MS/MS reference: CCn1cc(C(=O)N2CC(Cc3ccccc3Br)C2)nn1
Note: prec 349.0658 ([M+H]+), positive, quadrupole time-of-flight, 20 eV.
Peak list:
S above 30% of base peak:
96.0453; 130.0780; 153.0776; 168.9652; 321.0596; 349.0668
M 5-30%:
98.0606; 124.0510; 125.0709; 129.0702; 208.9968; 226.0242
CCS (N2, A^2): 255.5
